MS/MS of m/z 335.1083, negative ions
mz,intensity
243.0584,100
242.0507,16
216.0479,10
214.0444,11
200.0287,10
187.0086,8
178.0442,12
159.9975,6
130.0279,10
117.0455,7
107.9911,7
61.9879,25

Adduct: [M-H]-
Candidate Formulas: C17H16N6S (-0.4 ppm), C19H19F3S (-1.1 ppm), C16H26ClFS2 (+2.2 ppm), C14H17FN6OS (-3.8 ppm); 37 CHNOPSFCl formulas within 5 ppm
Formula: C17H16N6S
Fragments: 243.0584 C11H9N5S-; 242.0507 C11H8N5S-; 178.0442 C8H8N3S-
Smiles: CCc1nc(Nc2cnn(Cc3ccccn3)c2)c2ccsc2n1
Instrument: Orbitrap ID-X
Collision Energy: NCE 60%
